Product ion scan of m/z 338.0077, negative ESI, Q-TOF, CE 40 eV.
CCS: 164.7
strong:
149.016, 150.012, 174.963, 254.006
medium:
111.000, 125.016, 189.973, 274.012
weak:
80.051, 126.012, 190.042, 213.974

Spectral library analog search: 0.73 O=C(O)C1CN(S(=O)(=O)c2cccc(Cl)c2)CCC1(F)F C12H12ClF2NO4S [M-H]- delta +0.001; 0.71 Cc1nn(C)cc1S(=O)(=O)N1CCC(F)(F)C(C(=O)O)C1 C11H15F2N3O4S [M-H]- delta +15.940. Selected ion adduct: [M-H]-. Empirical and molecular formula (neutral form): C12H12ClF2NO4S. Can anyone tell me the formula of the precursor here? C12H11ClF2NO4S-. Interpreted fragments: 189.973 C6H5ClNO2S-, 174.963 C6H4ClO2S-, 111.000 C6H4Cl-. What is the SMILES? CC1(NS(=O)(=O)c2cc(Cl)ccc2C(=O)O)CC(F)(F)C1.
